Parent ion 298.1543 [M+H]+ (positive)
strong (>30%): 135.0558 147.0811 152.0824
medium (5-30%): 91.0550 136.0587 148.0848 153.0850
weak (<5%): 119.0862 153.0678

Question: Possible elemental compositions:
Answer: C12H19F4N3O (+2.0 ppm), C17H19N3O2 (-2.4 ppm), C12H22F3N3S (-5.5 ppm); 21 CHNOPSFCl formulas within 10 ppm
Question: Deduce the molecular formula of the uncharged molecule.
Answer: C17H19N3O2
Question: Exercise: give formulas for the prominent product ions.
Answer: 152.0824 C7H10N3O+, 147.0811 C10H11O+, 135.0558 C7H7N2O+
Question: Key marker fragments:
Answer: 91.0550 = benzyl/tropylium
Question: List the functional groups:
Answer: amide; benzene ring; pyrazole
Question: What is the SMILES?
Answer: O=C(NC1CCCOc2ccccc21)c1cc2n(n1)CCC2
Question: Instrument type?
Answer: Bruker timsTOF Pro 2
Question: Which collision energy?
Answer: 20 eV
Question: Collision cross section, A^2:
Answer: 253.2
